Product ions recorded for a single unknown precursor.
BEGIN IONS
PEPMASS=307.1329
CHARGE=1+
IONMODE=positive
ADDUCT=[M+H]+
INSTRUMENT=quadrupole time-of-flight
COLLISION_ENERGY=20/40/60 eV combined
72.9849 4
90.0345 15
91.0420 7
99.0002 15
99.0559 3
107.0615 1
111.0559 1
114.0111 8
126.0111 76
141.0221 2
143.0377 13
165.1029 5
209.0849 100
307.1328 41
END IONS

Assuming [M+H]+, what neutral mass results? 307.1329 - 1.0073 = 306.1256 Da.
Elemental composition C15H19ClN4O (+2.9 ppm, RDBE 8), picked from 41 formulas within 10 ppm.
Consistent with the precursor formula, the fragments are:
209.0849 C11H14ClN2+, loss of C4H6N2O
165.1029 C9H13N2O+, loss of C6H7ClN2
143.0377 C6H8ClN2+, loss of C9H12N2O
126.0111 C6H5ClN+, loss of C9H15N3O
114.0111 C5H5ClN+, loss of C10H15N3O
91.0420 C6H5N+, loss of C9H15ClN3O
90.0345 C6H4N+, loss of C9H16ClN3O
Here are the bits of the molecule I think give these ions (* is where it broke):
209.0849 *C1CCCC1NCc1ccncc1Cl
165.1029 *C1CCCC1Oc1cnn(C)c1
143.0377 *NCc1ccncc1Cl
126.0111 *Cc1ccncc1Cl
The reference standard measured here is (1S,2R)-N-[(3-chloropyridin-4-yl)methyl]-2-[(1-methyl-1H-pyrazol-4-yl)oxy]cyclopentan-1-amine, C15H19ClN4O, Cn1cc(OC2CCCC2NCc2ccncc2Cl)cn1.
